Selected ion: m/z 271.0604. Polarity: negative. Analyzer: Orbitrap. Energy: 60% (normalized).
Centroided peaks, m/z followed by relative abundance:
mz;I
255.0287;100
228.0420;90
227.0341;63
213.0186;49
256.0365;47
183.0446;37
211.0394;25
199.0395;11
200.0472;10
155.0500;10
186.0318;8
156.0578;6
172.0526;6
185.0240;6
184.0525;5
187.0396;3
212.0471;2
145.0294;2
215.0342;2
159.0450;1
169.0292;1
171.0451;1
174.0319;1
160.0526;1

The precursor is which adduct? [M-H]-. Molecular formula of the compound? C15H12O5. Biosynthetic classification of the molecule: Shikimates and Phenylpropanoids / Coumarins. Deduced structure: COc1cc(O)c2c(=O)oc3cc(O)cc(C)c3c2c1. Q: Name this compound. Alternariol monomethyl ether.
